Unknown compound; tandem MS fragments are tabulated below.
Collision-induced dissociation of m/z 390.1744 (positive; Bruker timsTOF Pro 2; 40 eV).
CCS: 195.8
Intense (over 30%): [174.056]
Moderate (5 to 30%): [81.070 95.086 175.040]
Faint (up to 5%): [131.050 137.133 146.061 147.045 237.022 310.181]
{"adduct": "[M+H]+", "formula": "C21H27NO4S", "smiles": "CS(=O)(=O)Cc1c(C(=O)NC2CCCCC23CCCC3)oc2ccccc12"}
